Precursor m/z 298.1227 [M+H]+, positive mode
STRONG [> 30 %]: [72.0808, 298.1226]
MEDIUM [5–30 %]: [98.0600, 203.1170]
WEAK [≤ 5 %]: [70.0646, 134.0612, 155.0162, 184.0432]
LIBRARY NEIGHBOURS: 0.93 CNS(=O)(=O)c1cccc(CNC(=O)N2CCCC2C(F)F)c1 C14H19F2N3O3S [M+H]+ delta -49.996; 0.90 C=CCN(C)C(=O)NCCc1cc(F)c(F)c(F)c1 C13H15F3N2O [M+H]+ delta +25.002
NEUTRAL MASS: 297.1147
FORMULA: C13H19N3O3S
PRECURSOR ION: C13H20N3O3S+
FRAGMENTS: 203.1170 C12H15N2O+, 184.0432 C8H10NO2S+, 134.0612 C8H8NO+, 98.0600 C5H8NO+, 72.0808 C4H10N+
DIAGNOSTIC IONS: 70.0646 = pyrrolinium (proline/pyrrolidine immonium)
SMILES: CNS(=O)(=O)c1cccc(CNC(=O)N2CCCC2)c1
INSTRUMENT: Bruker timsTOF Pro 2
COLLISION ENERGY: 20 eV
CCS: 169.9
